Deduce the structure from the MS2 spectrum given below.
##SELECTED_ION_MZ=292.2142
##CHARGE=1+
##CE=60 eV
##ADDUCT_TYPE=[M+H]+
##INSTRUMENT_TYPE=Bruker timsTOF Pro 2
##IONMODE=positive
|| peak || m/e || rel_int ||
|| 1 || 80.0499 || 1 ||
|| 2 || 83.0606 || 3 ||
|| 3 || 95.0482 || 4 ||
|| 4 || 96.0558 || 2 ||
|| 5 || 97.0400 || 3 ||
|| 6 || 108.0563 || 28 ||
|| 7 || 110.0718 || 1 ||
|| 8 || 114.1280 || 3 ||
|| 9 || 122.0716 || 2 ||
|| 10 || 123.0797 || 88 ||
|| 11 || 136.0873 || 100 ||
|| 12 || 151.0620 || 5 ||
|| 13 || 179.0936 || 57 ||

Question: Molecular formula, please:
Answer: C15H25N5O
Question: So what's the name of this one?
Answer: N-(2-{5H,6H,7H-pyrrolo[2,1-c][1,2,4]triazol-3-yl}ethyl)azocane-1-carboxamide
Question: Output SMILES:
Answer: O=C(NCCc1nnc2n1CCC2)N1CCCCCCC1
